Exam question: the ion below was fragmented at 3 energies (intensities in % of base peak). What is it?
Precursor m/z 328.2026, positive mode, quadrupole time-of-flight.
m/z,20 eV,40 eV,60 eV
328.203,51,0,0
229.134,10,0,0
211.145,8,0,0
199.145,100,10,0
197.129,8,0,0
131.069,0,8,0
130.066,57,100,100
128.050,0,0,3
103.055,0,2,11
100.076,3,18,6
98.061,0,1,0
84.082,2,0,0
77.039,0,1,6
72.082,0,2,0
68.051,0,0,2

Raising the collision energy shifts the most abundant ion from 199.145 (C10H19N2O2+) to 130.066 (C9H8N+).
adduct: [M+H]+
fragments: 229.134 C14H17N2O+, 199.145 C10H19N2O2+, 130.066 C9H8N+, 100.076 C5H10NO+
formula: C19H25N3O2
smiles: COC1CC(C(=O)N2CCCC2)N(Cc2cccc3cc[nH]c23)C1
